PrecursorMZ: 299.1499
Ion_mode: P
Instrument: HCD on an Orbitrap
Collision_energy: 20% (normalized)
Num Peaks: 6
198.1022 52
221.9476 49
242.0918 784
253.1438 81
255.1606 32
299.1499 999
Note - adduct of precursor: [M+H]+
Which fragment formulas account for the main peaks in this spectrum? 253.1438 C15H17N4+; 242.0918 C13H12N3O2+; 198.1022 C12H12N3+
Note: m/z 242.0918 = C13H12N3O2+
List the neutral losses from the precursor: CH2O2 (formic acid (or H2O + CO)) to 253.1438
Which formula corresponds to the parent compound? C16H18N4O2
Inferred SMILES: CN1CCN(c2nc(C(=O)O)cc(-c3ccccc3)n2)CC1
